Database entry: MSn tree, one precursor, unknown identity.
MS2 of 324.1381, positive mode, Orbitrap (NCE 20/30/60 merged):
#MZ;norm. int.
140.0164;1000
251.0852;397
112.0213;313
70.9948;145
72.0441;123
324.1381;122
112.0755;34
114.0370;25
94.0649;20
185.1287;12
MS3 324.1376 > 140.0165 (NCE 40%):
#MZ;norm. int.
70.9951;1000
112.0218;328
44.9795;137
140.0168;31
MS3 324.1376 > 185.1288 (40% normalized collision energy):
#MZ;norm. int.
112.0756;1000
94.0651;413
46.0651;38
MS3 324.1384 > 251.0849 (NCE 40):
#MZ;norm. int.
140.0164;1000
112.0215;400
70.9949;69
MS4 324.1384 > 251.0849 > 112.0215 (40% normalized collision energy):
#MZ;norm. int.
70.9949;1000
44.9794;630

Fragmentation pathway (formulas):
C15H22N3O3S+ -(C9H16N2O2)-> C6H6NOS+
C15H22N3O3S+ -(C6H5NOS)-> C9H17N2O2+
C15H22N3O3S+ -(C3H7NO)-> C12H15N2O2S+ -(C7H9NO2)-> C5H6NS+
adduct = [M+H]+
formula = C15H21N3O3S
smiles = Cc1nc(C)c(C(=O)N2C(C(=O)N(C)C)CC3OCCC32)s1
